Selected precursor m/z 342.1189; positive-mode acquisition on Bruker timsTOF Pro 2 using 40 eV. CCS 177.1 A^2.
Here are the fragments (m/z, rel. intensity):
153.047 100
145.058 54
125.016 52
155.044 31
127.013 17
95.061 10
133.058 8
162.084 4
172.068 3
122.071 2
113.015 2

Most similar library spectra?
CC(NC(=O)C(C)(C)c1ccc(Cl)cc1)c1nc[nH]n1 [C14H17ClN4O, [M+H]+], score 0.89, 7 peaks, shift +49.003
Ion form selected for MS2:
[M+H]+
Which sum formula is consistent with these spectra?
C16H18ClF2N3O
Peak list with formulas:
145.058 C6H7F2N2+, 133.058 C5H7F2N2+, 95.061 C5H7N2+
Detected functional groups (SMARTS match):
amide; benzene ring; imidazole; aryl chloride
Putative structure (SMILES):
CC(C)(C(=O)NCCc1nccn1C(F)F)c1cccc(Cl)c1
